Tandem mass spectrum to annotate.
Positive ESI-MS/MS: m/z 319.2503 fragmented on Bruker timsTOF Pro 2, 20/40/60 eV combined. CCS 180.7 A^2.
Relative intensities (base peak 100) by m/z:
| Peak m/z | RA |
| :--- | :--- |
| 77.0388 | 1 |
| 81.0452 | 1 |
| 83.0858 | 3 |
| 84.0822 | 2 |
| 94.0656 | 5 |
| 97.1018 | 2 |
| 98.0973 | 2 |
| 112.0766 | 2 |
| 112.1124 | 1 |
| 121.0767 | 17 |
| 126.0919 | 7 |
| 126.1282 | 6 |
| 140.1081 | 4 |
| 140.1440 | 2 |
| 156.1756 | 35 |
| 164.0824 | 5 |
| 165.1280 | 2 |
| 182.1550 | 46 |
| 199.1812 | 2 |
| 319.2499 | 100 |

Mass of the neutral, [M+H]+ basis: 319.2503 - 1.0073 = 318.2430 Da
My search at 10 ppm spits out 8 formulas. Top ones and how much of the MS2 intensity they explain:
C15H31FN4O2 -0.3 ppm, 77%
C16H35N2O2P -1.9 ppm, 77%
C18H30N4O +3.3 ppm, 99%
C15H34N4OS -7.3 ppm, 77%
On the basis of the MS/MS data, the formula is C18H30N4O (+3.3 ppm; 6 rings and double bonds).
Fragment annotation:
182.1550 C11H20NO+, loss of C7H11N3
164.0824 C8H10N3O+, loss of C10H21N
156.1756 C10H22N+, loss of C8H9N3O
140.1081 C8H14NO+, loss of C10H17N3
126.1282 C8H16N+, loss of C10H15N3O
126.0919 C7H12NO+, loss of C11H19N3
121.0767 C7H9N2+, loss of C11H22N2O
94.0656 C6H8N+, loss of C12H23N3O
With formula C18H30N4O, the structure that explains the spectrum is CCC1(CC)CCCN(C(=O)NC2CCc3[nH]ncc3C2)CC1.
